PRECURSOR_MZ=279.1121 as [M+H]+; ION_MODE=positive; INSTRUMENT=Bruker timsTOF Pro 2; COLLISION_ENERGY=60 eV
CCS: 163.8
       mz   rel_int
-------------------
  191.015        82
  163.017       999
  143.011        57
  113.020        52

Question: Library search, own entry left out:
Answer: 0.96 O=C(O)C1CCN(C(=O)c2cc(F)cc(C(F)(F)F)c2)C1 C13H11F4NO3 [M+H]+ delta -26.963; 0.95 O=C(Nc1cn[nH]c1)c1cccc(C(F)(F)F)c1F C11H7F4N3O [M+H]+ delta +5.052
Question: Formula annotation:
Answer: C12H14F4N2O
Question: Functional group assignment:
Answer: amide, primary amine, benzene ring, trifluoromethyl, aryl fluoride
Question: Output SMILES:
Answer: N(C)(C(=O)c1cc(F)cc(C(F)(F)F)c1)C(C)CN
